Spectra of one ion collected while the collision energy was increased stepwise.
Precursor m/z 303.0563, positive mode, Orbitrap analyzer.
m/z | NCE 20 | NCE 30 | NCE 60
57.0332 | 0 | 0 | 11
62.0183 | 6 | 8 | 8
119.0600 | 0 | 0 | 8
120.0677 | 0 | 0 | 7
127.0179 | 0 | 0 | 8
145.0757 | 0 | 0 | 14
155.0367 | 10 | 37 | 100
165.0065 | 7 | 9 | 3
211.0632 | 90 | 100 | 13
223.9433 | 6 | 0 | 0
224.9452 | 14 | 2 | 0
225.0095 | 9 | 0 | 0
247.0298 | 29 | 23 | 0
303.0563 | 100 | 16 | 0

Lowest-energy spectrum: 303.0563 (C12H16ClN2O3S+) on top. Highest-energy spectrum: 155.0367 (C7H8ClN2+) on top.
- Name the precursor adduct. [M+H]+
- Empirical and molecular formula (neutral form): C12H15ClN2O3S
- SMILES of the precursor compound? CCC(=O)Nc1ccc(Cl)c(N2CCCS2(=O)=O)c1
